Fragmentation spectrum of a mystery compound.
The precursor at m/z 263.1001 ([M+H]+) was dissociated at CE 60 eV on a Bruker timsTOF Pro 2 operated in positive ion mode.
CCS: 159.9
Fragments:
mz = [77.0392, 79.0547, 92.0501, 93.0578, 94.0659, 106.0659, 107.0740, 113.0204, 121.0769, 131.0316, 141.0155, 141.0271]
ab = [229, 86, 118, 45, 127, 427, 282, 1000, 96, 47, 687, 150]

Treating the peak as [M+H]+ leaves a neutral of 263.1001 - 1.0073 = 262.0928 Da.
Formula: C14H12F2N2O, +4.0 ppm, RDBE 9 (one of 23 candidates at 10 ppm).
Assigned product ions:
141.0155 C7H3F2O+, loss of C7H10N2
113.0204 C6H3F2+, loss of C8H10N2O
93.0578 C6H7N+, loss of C8H6F2NO
Likely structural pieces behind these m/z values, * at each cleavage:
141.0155 *C(=O)c1ccc(F)cc1F
113.0204 *c1ccc(F)cc1F
93.0578 *c1ccc(C)nc1
Name: 2,4-difluoro-N-[(6-methylpyridin-3-yl)methyl]benzamide; Formula: C14H12F2N2O; SMILES: Cc1ccc(CNC(=O)c2ccc(F)cc2F)cn1
